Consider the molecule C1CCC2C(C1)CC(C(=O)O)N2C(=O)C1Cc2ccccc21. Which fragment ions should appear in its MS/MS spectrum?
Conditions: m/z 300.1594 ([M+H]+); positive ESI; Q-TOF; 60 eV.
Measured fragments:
67.055 (0.03)[C5H7+] 74.024 (0.03)[C2H4NO2+] 77.039 (0.52)[C6H5+] 79.055 (0.16)[C6H7+] 80.050 (0.02)[C5H6N+] 81.070 (0.12)[C6H9+] 91.055 (0.09)[C7H7+] 93.070 (0.06)[C7H9+] 95.086 (0.12)[C7H11+] 102.047 (0.04)[C8H6+] 103.055 (1.00)[C8H7+] 105.070 (0.25)[C8H9+] 117.058 (0.02)[C8H7N+] 122.097 (0.05)[C8H12N+] 124.113 (0.11)[C8H14N+] 130.065 (0.08)[C9H8N+]
CCS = 169.9
